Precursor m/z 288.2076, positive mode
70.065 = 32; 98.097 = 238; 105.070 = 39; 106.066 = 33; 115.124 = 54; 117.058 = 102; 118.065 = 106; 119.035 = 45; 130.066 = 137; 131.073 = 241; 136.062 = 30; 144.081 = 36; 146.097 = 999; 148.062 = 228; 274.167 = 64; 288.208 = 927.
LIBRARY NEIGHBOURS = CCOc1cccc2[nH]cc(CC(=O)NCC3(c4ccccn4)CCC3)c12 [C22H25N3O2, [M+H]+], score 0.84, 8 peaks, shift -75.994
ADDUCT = [M+H]+
FORMULA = C17H25N3O
PRECURSOR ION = C17H26N3O+
SMILES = CC1CC(C(=O)NC2CCN(C)CC2)c2ccccc2N1
NAME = 2-methyl-N-(1-methylpiperidin-4-yl)-1,2,3,4-tetrahydroquinoline-4-carboxamide
INSTRUMENT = Bruker timsTOF Pro 2
COLLISION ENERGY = stepped 20/40/60 eV
CCS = 169.4
